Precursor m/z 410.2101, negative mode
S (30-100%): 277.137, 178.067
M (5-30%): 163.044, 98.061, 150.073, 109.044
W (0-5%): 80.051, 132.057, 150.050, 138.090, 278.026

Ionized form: [M+HCOO]-
Identify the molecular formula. C19H28FN3O3
Peak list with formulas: 277.137 C15H18FN2O2-; 178.067 C10H9FNO-; 163.044 C9H6FNO-; 150.073 C9H9FN-; 109.044 C7H6F-; 98.061 C5H8NO-
Resolved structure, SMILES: Cc1ccc(C(C)NC(=O)N2CCCC(O)(CC(=O)N(C)C)C2)cc1F
Exam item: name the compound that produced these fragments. 3-[(dimethylcarbamoyl)methyl]-N-[(1R)-1-(3-fluoro-4-methylphenyl)ethyl]-3-hydroxypiperidine-1-carboxamide
Instrument: Bruker timsTOF Pro 2
Which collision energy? 40 eV
CCS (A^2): 198.3
